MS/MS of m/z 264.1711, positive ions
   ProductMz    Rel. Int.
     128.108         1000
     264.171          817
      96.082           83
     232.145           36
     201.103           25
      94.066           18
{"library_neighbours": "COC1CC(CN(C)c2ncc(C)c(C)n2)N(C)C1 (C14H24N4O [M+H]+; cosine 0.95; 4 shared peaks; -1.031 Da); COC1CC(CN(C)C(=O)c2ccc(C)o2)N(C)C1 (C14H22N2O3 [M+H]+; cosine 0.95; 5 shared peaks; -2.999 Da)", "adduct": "[M+H]+", "formula": "C14H21N3O2", "precursor_ion": "C14H22N3O2+", "smiles": "N1(C)CC(OC)CC1CN(C)C(=O)c1ccccn1", "instrument": "Bruker timsTOF Pro 2", "collision_energy": "20 eV", "ccs": "156.8"}
